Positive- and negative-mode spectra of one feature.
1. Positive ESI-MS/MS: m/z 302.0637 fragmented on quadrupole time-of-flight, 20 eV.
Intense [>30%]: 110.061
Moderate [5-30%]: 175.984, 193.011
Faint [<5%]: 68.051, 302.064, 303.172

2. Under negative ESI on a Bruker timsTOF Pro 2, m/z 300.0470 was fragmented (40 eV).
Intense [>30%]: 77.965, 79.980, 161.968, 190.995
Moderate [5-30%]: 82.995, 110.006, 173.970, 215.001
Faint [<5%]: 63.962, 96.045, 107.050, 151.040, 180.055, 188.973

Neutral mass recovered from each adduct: 301.0564 from 302.0637 as [M+H]+, 301.0543 from 300.0470 as [M-H]-.
{"formula": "C11H15N3O3S2", "fragments": "from the [M+H]+ precursor, 193.011 C5H9N2O2S2+, 175.984 C5H6NO2S2+, 110.061 C6H8NO+", "smiles": "Cc1noc(C)c1CNCc1ccsc1S(N)(=O)=O"}
